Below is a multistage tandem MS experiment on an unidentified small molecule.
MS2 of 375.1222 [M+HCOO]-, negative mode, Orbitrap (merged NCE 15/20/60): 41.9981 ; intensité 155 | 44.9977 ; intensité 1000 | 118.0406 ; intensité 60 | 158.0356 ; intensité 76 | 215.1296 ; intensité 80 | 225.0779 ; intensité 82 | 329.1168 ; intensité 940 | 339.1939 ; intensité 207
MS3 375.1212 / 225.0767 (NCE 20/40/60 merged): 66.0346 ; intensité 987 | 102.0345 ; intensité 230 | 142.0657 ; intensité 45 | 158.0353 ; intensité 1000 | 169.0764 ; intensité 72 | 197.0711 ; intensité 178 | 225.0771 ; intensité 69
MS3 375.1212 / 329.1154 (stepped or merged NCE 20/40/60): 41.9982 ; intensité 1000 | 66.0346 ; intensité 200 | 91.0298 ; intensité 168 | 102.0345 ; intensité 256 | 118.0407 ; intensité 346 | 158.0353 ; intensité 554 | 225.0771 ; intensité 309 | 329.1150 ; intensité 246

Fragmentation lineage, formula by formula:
C16H16FN6O4-, minus CH2O2 gives C15H14FN6O2-
Formula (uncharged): C15H15FN6O2
Candidate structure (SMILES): Cc1noc(C2CC(F)CN2C(=O)Cn2nnc3ccccc32)n1
